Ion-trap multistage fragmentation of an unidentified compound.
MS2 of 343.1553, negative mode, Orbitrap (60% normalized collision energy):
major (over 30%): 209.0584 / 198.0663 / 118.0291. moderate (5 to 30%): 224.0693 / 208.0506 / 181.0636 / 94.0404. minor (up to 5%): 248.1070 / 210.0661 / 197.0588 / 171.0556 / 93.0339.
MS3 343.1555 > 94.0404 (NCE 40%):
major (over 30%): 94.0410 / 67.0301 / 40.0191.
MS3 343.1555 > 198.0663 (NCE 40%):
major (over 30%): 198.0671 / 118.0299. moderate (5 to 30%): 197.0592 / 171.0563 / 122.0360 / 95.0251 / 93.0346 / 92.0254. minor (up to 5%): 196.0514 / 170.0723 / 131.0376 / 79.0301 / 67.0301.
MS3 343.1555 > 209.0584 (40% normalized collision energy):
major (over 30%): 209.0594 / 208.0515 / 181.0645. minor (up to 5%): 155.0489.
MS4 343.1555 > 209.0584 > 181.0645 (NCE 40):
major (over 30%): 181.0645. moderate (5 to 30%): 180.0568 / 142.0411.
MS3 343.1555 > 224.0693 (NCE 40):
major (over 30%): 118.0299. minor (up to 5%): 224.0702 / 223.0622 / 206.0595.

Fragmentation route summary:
C21H19N4O- -(C9H12N)-> C12H7N3O- -(CO)-> C11H7N3-
C21H19N4O- -(C9H11)-> C12H8N4O-
{"adduct": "[M-H]-", "formula": "C21H20N4O", "smiles": "CCc1cccc(C)c1Nc1c(-c2ccccc2O)nc2cnccn12"}
